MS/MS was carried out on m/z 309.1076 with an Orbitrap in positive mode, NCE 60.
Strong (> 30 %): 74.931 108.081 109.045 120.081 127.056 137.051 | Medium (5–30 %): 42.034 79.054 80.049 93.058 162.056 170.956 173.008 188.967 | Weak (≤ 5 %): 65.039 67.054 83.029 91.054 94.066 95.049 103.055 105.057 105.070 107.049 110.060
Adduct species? [M+H-H2O]+
Proposed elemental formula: C15H19FN2O3S
Molecular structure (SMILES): Cc1cc(S(=O)(=O)NCCC(O)c2cccn2C)ccc1F
